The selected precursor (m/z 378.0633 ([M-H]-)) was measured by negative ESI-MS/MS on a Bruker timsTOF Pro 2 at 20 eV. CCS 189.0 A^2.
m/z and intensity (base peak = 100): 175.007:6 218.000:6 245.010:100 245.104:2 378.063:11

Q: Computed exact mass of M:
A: 379.0699
Q: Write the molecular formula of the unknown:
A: C18H13ClF3N3O
Q: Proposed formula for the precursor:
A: C18H12ClF3N3O-
Q: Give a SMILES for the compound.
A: Cc1ccccc1NC(=O)c1cnn(-c2ccc(Cl)cc2)c1C(F)(F)F
Q: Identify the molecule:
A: 1-(4-chlorophenyl)-N-(2-methylphenyl)-5-(trifluoromethyl)-1H-pyrazole-4-carboxamide
